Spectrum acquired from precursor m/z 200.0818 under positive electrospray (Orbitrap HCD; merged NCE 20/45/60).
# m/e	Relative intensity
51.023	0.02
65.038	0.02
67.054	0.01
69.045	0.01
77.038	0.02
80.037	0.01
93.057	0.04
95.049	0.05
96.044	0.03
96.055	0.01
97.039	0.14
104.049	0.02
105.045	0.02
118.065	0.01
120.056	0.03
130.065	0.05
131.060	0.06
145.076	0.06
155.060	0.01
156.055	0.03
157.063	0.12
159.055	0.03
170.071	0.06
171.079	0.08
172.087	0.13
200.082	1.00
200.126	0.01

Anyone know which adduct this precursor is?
[M+H-H2O]+
Which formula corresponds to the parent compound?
C11H11N3O2
Tentative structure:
Cc1cc(C(=O)O)c(C)n1-c1ncccn1
